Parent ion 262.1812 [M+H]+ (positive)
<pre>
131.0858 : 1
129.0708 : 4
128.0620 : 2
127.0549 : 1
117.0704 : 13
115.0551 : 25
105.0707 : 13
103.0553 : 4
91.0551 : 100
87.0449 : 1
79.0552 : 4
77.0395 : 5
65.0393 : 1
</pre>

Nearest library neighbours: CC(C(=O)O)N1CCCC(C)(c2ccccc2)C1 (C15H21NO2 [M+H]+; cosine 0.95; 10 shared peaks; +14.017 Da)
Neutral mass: 261.1729
Suggest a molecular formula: C16H23NO2
Peaks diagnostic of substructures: 77.0395 = phenyl
Report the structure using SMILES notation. CC1(c2ccccc2)CCCN(CCCC(=O)O)C1
Name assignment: 4-(3-methyl-3-phenylpiperidin-1-yl)butanoic acid
Instrument: Bruker timsTOF Pro 2
Collision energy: 60 eV
CCS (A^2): 157.0
